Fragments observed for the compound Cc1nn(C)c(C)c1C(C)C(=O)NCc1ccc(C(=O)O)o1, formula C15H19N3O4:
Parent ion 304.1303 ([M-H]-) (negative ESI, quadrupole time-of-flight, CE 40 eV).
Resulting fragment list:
96.046 999 C5H6NO-
94.030 298 C5H4NO-
180.114 214 C9H14N3O-
260.140 115 C14H18N3O2-
81.023 61
163.087 50 C9H11N2O-
148.065 45 C8H8N2O-
79.019 28 C5H3O-
Ion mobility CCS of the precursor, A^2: 172.6
